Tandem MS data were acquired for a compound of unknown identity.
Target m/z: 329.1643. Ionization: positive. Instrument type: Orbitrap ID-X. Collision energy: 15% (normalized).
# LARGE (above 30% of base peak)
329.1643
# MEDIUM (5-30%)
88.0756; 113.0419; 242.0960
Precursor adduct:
[M+H]+
Neutral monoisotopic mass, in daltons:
328.1569
Can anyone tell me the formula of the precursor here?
C14H25N4O3S+
Q: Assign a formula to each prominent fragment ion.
242.0960 C10H16N3O2S+, 113.0419 C6H9S+, 88.0756 C4H10NO+
Which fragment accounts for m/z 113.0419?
C6H9S+
Neutral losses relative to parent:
C4H9NO (morpholine) to 242.0960
Provide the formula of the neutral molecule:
C14H24N4O3S
Double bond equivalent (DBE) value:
5
Substructures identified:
imide, tertiary amine, urea, thioether, morpholine
Putative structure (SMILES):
O=C1NCCN1C(=O)NCC1(N2CCOCC2)CCSCC1
